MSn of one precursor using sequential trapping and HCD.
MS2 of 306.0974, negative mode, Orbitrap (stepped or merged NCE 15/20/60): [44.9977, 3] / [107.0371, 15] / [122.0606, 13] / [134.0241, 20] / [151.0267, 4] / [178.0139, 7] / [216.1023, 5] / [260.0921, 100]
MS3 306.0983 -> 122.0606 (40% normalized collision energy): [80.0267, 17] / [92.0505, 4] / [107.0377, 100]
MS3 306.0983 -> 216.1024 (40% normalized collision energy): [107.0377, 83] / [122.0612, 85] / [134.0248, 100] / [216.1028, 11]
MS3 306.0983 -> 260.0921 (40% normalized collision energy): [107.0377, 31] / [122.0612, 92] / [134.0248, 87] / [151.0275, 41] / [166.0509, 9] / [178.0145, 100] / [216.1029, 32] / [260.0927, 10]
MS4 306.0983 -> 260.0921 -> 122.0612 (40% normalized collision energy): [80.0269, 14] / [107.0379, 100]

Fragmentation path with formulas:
C15H16NO6- -(C8H8O5)-> C7H8NO-
C15H16NO6- -(C2H2O4)-> C13H14NO2-
C15H16NO6- -(CH2O2)-> C14H14NO4- -(C7H6O3)-> C7H8NO-
Adduct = [M+HCOO]-
Formula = C14H15NO4
Smiles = COc1cc(NC(=O)C2CC=CC2)ccc1C(=O)O
Name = 4-(cyclopent-3-ene-1-amido)-2-methoxybenzoic acid
